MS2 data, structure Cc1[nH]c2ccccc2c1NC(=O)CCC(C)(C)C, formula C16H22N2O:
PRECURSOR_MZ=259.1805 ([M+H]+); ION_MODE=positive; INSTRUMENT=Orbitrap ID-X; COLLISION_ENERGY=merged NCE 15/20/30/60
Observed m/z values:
259.180 (62%) <C16H23N2O+>
147.091 (39%) <C9H11N2+>
132.068 (13%) <C8H8N2+>
130.065 (100%) <C9H8N+>
120.080 (2%)
103.054 (5%)
57.070 (15%) <C4H9+>
43.054 (2%) <C3H7+>
41.038 (2%) <C3H5+>
